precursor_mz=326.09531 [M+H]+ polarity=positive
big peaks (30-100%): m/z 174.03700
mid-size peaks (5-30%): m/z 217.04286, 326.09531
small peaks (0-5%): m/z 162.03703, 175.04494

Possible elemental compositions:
C16H17ClFNO3 (-0.2 ppm), C14H19ClF3NS (+0.5 ppm), C17H15N3O2S (-1.4 ppm), C11H18Cl2FN5O (+2.4 ppm), C10H15N9S2 (-3.5 ppm); 33 CHNOPSFCl formulas within 5 ppm
Formula:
C17H15N3O2S
Proposed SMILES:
O=C(NCc1cccnc1-c1cccs1)c1cc(C2CC2)on1
Which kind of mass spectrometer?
Orbitrap ID-X
Energy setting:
30% (normalized)
